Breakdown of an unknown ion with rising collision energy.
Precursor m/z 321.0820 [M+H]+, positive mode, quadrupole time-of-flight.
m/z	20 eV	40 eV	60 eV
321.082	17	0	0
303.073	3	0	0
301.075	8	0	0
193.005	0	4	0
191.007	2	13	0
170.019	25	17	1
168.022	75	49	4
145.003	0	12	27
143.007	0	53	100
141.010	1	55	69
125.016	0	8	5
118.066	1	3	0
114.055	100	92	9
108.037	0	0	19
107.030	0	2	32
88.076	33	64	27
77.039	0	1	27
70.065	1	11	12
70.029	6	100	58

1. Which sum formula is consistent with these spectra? C13H15ClF2N2O3
2. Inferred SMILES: O=C(NCc1cc(Cl)ccc1OC(F)F)N1CCOCC1
